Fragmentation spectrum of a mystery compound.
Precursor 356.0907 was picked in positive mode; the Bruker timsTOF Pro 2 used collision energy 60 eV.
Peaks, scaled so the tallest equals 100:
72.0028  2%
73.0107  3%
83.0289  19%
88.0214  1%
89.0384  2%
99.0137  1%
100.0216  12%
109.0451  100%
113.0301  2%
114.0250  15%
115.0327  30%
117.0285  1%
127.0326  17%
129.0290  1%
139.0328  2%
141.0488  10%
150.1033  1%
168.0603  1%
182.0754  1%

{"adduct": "[M+H]+", "formula": "C15H18FN3O2S2", "smiles": "Cc1csc(N2CCN(S(=O)(=O)Cc3cccc(F)c3)CC2)n1"}
